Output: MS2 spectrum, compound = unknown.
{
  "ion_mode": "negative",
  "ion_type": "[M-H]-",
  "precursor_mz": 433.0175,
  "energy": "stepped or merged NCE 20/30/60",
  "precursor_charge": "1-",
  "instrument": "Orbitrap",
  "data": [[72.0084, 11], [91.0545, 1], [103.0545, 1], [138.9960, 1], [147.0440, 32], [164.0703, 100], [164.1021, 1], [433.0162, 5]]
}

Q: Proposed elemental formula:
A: C20H16Cl2N2O3S
Q: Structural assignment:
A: O=C(Cc1csc(-c2c(Cl)cccc2Cl)n1)NC(Cc1ccccc1)C(=O)O
